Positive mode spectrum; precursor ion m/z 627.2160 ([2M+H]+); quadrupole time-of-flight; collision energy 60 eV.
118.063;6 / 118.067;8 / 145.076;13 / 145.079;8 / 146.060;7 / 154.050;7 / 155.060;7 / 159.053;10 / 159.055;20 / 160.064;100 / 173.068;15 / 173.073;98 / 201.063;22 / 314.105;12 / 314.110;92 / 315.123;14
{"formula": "C14H14F3N3O2", "fragments": "159.055 C9H7N2O+, 145.076 C9H9N2+, 118.067 C5H9FNO+", "smiles": "CN(CC(F)(F)F)C(=O)COc1ccc(-n2cccn2)cc1", "name": "N-methyl-2-[4-(1H-pyrazol-1-yl)phenoxy]-N-(2,2,2-trifluoroethyl)acetamide"}
